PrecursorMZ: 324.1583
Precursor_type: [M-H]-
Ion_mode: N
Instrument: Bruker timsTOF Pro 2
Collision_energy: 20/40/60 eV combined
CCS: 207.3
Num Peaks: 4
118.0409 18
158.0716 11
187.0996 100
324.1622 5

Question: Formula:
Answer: C16H19N7O
Question: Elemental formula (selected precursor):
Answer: C16H18N7O-
Question: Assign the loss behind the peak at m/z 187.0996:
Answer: C6H7N3O
Question: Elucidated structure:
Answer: O=C(Nc1cnn(CC)c1)N1CCN(c2ccc(C#N)cn2)CC1
